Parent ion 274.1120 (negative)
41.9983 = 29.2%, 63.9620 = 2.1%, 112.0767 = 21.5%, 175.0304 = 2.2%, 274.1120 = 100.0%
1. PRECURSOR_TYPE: [M-H]-
2. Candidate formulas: C10H15F2N5O2 (-0.4 ppm), C12H21NO4S (+0.5 ppm), C15H18ClN3 (+1.3 ppm), C11H19FN3O2P (-2.2 ppm), C13H14FN5O (+3.8 ppm); 9 CHNOPSFCl formulas within 5 ppm
3. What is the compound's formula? C12H21NO4S
4. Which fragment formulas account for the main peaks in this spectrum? 112.0767 C6H10NO-, 41.9983 CNO-
5. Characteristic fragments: 41.9983 = cyanate
6. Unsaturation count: 3
7. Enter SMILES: O=C(NS(=O)(=O)CC1CCCCO1)C1CCCC1
8. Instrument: Orbitrap ID-X, MSn scans merged into one pseudo-MS2
9. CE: stepped or merged NCE 20/40/45/60
